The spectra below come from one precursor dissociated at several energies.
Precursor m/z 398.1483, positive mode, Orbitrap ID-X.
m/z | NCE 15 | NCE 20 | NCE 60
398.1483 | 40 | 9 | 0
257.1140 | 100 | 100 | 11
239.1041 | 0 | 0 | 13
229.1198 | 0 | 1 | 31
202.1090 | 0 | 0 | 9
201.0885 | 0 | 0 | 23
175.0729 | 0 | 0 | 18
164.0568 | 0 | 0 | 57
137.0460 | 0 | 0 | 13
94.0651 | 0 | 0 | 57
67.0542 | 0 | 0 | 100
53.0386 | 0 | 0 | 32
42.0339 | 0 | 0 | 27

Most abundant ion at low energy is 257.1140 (C12H13N6O+); at high energy it is 67.0542 (C5H7+).
adduct: [M+H]+
fragments: 257.1140 C12H13N6O+; 239.1041 C12H11N6+; 229.1198 C11H13N6+; 201.0885 C9H9N6+; 175.0729 C7H7N6+; 94.0651 C6H8N+; 67.0542 C5H7+; 53.0386 C4H5+
formula: C19H20ClN7O
smiles: c1cc(N2CCCC(C(=O)Nc3ccc(C)cc3Cl)C2)nnc1-n1cncn1
